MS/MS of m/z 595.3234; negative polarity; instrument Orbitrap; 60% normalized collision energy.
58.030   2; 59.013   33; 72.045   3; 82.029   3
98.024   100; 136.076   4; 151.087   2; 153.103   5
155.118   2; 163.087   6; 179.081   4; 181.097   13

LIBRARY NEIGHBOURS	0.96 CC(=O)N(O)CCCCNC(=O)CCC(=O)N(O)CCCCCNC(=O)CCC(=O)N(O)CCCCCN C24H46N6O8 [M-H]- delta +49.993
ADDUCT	[M+Cl]-
CANDIDATE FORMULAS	C25H48N6O8 (+1.1 ppm), C35H49N2O2P (+1.5 ppm), C34H45FN4O2 (+2.4 ppm), C27H54F2O7S (-3.3 ppm), C31H49FN4O2S (-3.6 ppm); 91 CHNOPSFCl formulas within 5 ppm
FORMULA	C25H48N6O8
CLASS	Carboxylic acids and derivatives / Carboxylic acid derivatives
NP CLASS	Fatty acids > Fatty amides
NAME	deferoxamine
SMILES	CC(=O)N(O)CCCCCNC(=O)CCC(=O)N(O)CCCCCNC(=O)CCC(=O)N(O)CCCCCN
MAIN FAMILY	Streptomycetaceae
